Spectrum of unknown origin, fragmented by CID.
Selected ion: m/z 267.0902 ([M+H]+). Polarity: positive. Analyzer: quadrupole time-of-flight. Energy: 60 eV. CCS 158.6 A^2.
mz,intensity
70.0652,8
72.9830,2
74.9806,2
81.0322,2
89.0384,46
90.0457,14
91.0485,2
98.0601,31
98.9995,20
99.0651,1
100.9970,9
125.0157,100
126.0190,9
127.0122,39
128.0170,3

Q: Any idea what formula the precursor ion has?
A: C13H16ClN2O2+
Q: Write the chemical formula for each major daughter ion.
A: 125.0157 C7H6Cl+, 98.0601 C5H8NO+, 89.0384 C7H5+
Q: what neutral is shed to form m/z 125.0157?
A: C6H10N2O2
Q: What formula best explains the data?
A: C13H15ClN2O2
Q: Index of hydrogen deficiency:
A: 7
Q: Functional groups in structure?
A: amide; lactam; benzene ring; aryl chloride
Q: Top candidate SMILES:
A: CC1(NC(=O)Cc2cccc(Cl)c2)CCNC1=O
